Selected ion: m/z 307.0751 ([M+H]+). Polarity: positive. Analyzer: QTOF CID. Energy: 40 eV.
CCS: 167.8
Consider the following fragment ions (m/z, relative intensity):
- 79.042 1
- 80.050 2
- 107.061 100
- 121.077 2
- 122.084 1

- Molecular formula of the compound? C14H14N2O4S
- What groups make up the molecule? sulfonamide, benzene ring, pyridine
- Structure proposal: CCN(c1cccnc1)S(=O)(=O)c1ccc2c(c1)OCO2
